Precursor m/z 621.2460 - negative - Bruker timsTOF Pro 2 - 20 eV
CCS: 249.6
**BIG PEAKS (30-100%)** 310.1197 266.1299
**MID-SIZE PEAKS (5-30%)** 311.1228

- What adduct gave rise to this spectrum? [2M-H]-
- What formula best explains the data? C17H17N3O3
- Top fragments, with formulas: 310.1197 C17H16N3O3-, 266.1299 C16H16N3O-
- Write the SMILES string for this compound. c1ccc2c(c1)C(NC(=O)c1c[nH]c(C3CC3)n1)CC2C(=O)O
